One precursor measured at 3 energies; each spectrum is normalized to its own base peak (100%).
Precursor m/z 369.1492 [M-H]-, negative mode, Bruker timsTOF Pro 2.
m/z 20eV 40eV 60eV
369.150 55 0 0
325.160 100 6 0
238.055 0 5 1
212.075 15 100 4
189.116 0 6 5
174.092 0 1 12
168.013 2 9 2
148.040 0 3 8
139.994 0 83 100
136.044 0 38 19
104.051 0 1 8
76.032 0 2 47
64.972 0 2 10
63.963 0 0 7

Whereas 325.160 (C16H25N2O3S-) is the most intense fragment under gentle conditions, 139.994 (C6H4O2S-) prevails under harsh ones.
Fragments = 325.160 C16H25N2O3S-; 212.075 C10H14NO2S-; 174.092 C11H12NO-; 139.994 C6H4O2S-; 136.044 C4H10NO2S-; 76.032 C6H4-; 64.972 HO2S-
Formula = C17H26N2O5S
Smiles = CCN(CC)S(=O)(=O)c1ccc(C(=O)NC(C(=O)O)C(C)(C)C)cc1
Name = 2-{[4-(diethylsulfamoyl)phenyl]formamido}-3,3-dimethylbutanoic acid
